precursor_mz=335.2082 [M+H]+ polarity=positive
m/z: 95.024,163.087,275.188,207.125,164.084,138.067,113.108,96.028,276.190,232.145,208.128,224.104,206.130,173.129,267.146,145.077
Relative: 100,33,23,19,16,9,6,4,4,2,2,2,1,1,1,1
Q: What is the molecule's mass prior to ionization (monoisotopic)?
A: 334.2005
Q: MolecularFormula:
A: C17H26N4O3
Q: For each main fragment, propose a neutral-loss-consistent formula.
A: 275.188 C15H23N4O+, 207.125 C10H15N4O+, 163.087 C9H11N2O+, 138.067 C6H8N3O+, 113.108 C6H13N2+, 95.024 C4H3N2O+
Q: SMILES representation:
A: C(=O)(c1ccnn1C1CCCC1)N1CCN(C(C)CC(=O)O)CC1
Q: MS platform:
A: Bruker timsTOF Pro 2
Q: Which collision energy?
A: 40 eV
Q: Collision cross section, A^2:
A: 186.5
